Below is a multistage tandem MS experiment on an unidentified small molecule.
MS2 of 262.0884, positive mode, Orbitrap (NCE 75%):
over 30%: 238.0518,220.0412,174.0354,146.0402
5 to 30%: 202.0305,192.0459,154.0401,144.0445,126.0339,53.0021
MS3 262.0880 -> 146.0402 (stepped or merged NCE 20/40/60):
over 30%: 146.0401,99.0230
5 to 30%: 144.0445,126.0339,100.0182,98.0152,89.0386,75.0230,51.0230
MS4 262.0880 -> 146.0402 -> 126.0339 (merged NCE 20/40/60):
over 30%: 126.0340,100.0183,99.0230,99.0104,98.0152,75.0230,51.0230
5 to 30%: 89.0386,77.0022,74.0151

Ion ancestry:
C14H13FNO3+ -(C5H8O3)-> C9H5FN+ -(FH)-> C9H4N+
ADDUCT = [M+H]+
FORMULA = C14H12FNO3
SMILES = CC1CCc2cc(F)cc3c(=O)c(C(=O)O)cn1c23
NAME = flumequine
